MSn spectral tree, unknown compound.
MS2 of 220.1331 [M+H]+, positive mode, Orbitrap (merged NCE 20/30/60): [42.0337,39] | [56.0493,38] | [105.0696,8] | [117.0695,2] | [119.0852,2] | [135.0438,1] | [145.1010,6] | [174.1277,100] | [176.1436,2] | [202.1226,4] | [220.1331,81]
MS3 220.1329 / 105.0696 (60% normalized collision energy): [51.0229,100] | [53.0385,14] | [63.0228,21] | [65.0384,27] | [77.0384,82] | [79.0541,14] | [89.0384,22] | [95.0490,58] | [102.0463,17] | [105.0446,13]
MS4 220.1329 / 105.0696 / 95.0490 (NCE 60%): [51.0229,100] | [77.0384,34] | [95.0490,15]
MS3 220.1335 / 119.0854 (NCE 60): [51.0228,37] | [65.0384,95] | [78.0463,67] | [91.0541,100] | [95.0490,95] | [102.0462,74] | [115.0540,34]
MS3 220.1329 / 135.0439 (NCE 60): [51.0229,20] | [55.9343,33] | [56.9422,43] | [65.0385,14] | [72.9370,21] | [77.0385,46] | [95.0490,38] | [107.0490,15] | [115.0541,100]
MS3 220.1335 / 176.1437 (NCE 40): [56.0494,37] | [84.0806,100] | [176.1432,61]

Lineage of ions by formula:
C13H18NO2+, minus C5H9NO2 gives C8H9+
C13H18NO2+, minus C4H7NO2 gives C9H11+
C13H18NO2+, minus C5H11N gives C8H7O2+
C13H18NO2+, minus CO2 gives C12H18N+
Proposed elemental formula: C13H17NO2. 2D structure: Cc1cccc(C2(C(=O)O)CCNCC2)c1.
